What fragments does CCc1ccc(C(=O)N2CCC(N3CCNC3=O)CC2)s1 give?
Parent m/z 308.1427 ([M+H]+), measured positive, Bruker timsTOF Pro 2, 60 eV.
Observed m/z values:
strong (>30%): 96.003 [C5H4S+] 123.998 139.022 [C7H7OS+]
medium (5-30%): 67.055 [C5H7+] 77.039 [C6H5+] 78.047 [C6H6+] 111.027 [C6H7S+]
weak (<5%): 69.988 94.995 [C5H3S+] 125.072 [C6H9N2O+]
Ion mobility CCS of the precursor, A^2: 169.1
